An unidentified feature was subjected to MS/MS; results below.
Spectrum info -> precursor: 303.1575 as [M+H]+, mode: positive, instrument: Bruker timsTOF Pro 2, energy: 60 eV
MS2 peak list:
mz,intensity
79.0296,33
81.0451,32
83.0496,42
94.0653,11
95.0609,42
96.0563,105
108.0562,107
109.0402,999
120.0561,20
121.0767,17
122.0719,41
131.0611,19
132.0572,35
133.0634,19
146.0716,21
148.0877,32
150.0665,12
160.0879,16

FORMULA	C14H18N6O2
SMILES	Cn1ccc(C(=O)NC2CCOCC2Nc2ccncn2)n1
